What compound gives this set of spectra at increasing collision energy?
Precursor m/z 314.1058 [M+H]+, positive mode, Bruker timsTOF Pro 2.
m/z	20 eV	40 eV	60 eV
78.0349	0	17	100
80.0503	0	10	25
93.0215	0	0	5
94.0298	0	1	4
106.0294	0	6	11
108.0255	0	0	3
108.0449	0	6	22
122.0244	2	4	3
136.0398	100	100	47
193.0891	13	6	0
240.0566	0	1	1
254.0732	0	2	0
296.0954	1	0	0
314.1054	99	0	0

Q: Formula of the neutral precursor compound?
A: C15H12FN5O2
Q: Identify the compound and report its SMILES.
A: COc1ncccc1C(=O)Nc1cc(-c2nc[nH]n2)ccc1F
Q: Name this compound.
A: N-[2-fluoro-5-(1H-1,2,4-triazol-3-yl)phenyl]-2-methoxypyridine-3-carboxamide
